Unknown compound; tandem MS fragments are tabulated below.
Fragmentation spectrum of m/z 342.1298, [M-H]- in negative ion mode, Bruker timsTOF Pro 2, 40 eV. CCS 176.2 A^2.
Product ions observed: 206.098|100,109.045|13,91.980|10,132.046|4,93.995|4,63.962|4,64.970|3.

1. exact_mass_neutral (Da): 343.1366
2. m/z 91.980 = CH2NO2S-
3. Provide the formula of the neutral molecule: C15H22FN3O3S
4. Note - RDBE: 6
5. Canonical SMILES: CS(=O)(=O)NCCN1CCN(C(=O)Cc2ccccc2F)CC1
